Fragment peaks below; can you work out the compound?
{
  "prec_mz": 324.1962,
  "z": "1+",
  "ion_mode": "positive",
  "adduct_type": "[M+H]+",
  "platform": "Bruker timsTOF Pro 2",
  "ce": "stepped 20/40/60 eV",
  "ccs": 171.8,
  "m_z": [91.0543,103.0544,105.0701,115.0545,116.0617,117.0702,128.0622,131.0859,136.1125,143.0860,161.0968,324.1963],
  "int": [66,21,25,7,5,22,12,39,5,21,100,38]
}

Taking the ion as [M+H]+, the neutral mass is 324.1962 - 1.0073 = 323.1889 Da.
Accurate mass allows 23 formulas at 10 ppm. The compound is C21H25NO2 (+1.2 ppm, 10 rings plus double bonds).
Product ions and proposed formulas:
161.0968 C11H13O+, loss of C10H13NO
143.0860 C11H11+, loss of C10H15NO2
131.0859 C10H11+, loss of C11H15NO2
117.0702 C9H9+, loss of C12H17NO2
105.0701 C8H9+, loss of C13H17NO2
103.0544 C8H7+, loss of C13H19NO2
91.0543 C7H7+, loss of C14H19NO2; benzyl/tropylium
Structural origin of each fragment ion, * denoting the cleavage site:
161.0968 *C1(c2ccccc2)CCOCC1
117.0702 *CCCc1ccccc1
105.0701 *CCc1ccccc1
103.0544 *CCc1ccccc1
Result: 4-phenyl-N-(3-phenylpropyl)oxane-4-carboxamide | C21H25NO2 | O=C(NCCCc1ccccc1)C1(c2ccccc2)CCOCC1
